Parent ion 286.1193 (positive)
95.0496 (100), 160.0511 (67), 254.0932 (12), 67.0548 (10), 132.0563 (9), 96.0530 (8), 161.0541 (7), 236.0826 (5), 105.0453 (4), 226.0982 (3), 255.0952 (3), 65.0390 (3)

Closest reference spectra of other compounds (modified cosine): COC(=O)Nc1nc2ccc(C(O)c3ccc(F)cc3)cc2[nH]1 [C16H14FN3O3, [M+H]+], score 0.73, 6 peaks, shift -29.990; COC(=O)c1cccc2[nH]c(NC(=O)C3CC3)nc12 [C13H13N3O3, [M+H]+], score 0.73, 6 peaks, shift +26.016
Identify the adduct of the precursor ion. [M+H]+
Neutral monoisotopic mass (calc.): 285.1113
So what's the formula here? C15H15N3O3
Formula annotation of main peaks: 254.0932 C14H12N3O2+, 160.0511 C8H6N3O+, 132.0563 C7H6N3+, 95.0496 C6H7O+, 67.0548 C5H7+
Which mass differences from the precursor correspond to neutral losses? CH4O (methanol) to 254.0932
Identified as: methyl 2-(cyclopent-1-ene-1-amido)-1H-1,3-benzodiazole-4-carboxylate
Top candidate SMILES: COC(=O)c1cccc2[nH]c(NC(=O)C3=CCCC3)nc12
Which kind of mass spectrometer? Bruker timsTOF Pro 2
Collision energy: 40 eV
Collision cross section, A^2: 167.7
